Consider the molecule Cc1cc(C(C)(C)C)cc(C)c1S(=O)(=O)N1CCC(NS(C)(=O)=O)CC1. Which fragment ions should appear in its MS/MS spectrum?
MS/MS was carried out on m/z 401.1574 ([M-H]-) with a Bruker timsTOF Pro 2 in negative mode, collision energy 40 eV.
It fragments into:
63.965:3
78.986:12 = CH3O2S-
93.997:7 = CH4NO2S-
120.012:59 = C3H6NO2S-
148.045:2 = C5H10NO2S-
161.040:3
161.134:83 = C12H17-
176.062:3 = C6H12N2O2S-
177.071:31 = C6H13N2O2S-
225.096:100 = C12H17O2S-
240.106:2 = C12H18NO2S-
401.159:47 = C18H29N2O4S2-
